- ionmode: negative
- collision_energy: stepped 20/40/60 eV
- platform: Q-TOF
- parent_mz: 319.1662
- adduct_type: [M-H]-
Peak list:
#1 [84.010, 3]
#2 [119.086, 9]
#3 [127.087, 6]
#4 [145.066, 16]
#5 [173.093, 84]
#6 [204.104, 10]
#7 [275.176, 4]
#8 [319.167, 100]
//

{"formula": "C17H24N2O4", "groups": "carboxylic acid, amide, alcohol, tertiary amine, benzene ring, pyrrolidine", "smiles": "Cc1ccc(C)c(CC(=O)N2CC(O)C(N(C)CC(=O)O)C2)c1"}
